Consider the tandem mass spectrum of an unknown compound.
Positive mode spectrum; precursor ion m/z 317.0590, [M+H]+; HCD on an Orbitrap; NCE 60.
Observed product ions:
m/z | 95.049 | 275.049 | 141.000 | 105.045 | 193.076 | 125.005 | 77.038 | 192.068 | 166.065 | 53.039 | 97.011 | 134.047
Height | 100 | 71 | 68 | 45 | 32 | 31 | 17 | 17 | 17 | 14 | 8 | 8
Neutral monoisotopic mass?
316.0518
Proposed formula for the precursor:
C15H13N2O4S+
For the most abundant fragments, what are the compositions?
275.049 C13H11N2O3S+; 141.000 C6H5O2S+; 134.047 C7H6N2O+; 125.005 C6H5OS+; 97.011 C5H5S+; 77.038 C6H5+
Annotate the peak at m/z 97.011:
C5H5S+
The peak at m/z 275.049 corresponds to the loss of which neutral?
C2H2O
Any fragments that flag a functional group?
77.038 = phenyl
Provide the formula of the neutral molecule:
C15H12N2O4S
Calc. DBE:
11
Can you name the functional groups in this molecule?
ester, methoxy, benzene ring, pyridine
Identify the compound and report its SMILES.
COC(=O)c1ccc2c(ccn2S(=O)(=O)c2ccccc2)n1
